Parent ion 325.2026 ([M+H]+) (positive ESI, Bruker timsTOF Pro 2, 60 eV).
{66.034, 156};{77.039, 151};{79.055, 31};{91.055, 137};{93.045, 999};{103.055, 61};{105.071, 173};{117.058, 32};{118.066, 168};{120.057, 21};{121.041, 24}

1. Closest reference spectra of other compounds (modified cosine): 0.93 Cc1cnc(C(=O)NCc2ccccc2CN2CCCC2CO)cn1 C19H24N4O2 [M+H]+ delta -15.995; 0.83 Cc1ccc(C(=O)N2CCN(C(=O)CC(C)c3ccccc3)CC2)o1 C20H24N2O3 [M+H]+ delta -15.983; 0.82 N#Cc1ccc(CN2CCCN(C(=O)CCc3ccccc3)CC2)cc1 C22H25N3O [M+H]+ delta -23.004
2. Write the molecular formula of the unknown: C19H24N4O
3. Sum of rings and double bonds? 10
4. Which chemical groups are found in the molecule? amide, tertiary amine, benzene ring, piperidine
5. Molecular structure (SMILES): Cc1cnc(C(=O)NCc2ccccc2CN2CCCCC2)cn1
